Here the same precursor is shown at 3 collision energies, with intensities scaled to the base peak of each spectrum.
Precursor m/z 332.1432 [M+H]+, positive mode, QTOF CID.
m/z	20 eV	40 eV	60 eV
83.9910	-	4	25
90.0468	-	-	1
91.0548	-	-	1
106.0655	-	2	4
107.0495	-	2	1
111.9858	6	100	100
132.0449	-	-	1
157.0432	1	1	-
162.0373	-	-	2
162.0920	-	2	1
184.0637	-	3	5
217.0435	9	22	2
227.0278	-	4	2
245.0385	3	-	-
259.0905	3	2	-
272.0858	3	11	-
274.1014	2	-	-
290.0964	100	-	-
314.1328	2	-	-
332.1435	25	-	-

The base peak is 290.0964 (C14H16N3O2S+) when the collision energy is low and 111.9858 (C4H2NOS+) when it is high.
{"fragments": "290.0964 C14H16N3O2S+, 272.0858 C14H14N3OS+, 217.0435 C11H9N2OS+, 111.9858 C4H2NOS+, 83.9910 C3H2NS+", "formula": "C17H21N3O2S", "smiles": "c1cc(N(C(=O)c2cscn2)C(C)C)ccc1CC(=O)N(C)C"}
